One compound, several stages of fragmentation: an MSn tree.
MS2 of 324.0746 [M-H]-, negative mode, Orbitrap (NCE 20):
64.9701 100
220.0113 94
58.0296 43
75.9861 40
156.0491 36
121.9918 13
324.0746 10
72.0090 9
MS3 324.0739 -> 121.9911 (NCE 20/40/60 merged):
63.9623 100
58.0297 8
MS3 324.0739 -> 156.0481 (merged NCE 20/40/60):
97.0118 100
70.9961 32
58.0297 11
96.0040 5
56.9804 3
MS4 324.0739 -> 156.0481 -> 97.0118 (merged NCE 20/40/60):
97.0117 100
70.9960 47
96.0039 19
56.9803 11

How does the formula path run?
C15H18NO3S2- -(C13H14S)-> C2H4NO3S-
C15H18NO3S2- -(C8H8O2S)-> C7H10NOS- -(C2H5NO)-> C5H5S-
Q: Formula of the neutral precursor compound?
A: C15H19NO3S2
Q: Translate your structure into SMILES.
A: Cc1ccsc1C(O)CNS(=O)(=O)CCc1ccccc1
